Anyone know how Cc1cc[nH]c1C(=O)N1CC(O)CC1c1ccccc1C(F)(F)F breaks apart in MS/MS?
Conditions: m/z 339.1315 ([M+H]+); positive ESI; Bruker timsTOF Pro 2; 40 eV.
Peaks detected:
m/z (Th) | rel. int. | assignment
--- | --- | ---
80.050 | 7 | 
108.045 | 100 | C6H6NO+
147.061 | 5 | 
153.052 | 8 | 
174.072 | 13 | 
177.052 | 7 | C11H7F2+
192.082 | 28 | C11H11FNO+
194.079 | 14 | 
